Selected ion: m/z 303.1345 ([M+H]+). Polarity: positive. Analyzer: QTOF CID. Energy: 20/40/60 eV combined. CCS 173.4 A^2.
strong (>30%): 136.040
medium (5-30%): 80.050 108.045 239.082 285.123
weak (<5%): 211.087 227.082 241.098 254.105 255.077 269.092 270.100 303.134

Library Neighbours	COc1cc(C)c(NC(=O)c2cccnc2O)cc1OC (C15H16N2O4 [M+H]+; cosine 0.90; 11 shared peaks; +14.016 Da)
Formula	C16H18N2O4
Fragments	285.123 C16H17N2O3+; 136.040 C7H6NO2+; 108.045 C6H6NO+
Groups	amide; methoxy; benzene ring; pyridine
Smiles	COc1cc(C)c(NC(=O)c2ccc(C)[nH]c2=O)cc1OC
